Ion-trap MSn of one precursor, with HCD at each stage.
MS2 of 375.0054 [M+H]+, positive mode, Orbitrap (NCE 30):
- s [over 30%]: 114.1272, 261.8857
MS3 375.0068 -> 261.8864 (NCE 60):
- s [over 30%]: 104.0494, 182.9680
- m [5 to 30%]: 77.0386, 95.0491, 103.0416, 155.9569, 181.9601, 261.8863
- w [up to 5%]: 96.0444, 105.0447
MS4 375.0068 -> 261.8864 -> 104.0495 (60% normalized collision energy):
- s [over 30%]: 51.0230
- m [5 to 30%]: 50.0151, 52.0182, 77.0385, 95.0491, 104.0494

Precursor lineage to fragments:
C14H21Br2N2+ -(C7H15N)-> C7H6Br2N+
formula	C14H20Br2N2
smiles	CN(Cc1cc(Br)cc(Br)c1N)C1CCCCC1
name	bromhexine
